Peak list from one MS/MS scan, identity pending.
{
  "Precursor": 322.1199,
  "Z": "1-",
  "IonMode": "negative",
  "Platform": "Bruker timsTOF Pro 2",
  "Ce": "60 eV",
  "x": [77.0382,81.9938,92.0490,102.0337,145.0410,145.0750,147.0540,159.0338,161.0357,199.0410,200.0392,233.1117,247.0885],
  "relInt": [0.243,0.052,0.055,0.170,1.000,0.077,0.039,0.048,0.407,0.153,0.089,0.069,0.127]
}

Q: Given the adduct [M-H]-, what is the neutral mass? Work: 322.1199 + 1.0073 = 323.1272 Da.
Against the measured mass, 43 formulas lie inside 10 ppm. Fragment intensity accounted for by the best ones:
C18H17N3O3 +0.6 ppm, 89%
C15H18FN3O4 -3.0 ppm, 87%
C12H18N7O2P +3.8 ppm, 81%
C11H14FN9O2 +5.3 ppm, 88%
Fragment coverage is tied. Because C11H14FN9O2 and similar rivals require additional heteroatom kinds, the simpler C18H17N3O3 is chosen (+0.6 ppm; RDBE 12).
Key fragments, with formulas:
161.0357 C8H5N2O2-, loss of C10H11NO
159.0338 C9H5NO2-, loss of C9H11N2O
145.0410 C8H5N2O-, loss of C10H11NO2
102.0337 C7H4N-, loss of C11H12N2O3
77.0382 C6H5-, loss of C12H11N3O3
Annotated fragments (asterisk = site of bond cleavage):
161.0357 *n1c(=O)[nH]c(=O)c2ccccc21
102.0337 *NCc1ccc(*)cc1
77.0382 *c1ccc(*)cc1
Final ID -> c1cccc2c(=O)[nH]c(=O)n(CC(=O)NCc3ccc(C)cc3)c12 | C18H17N3O3
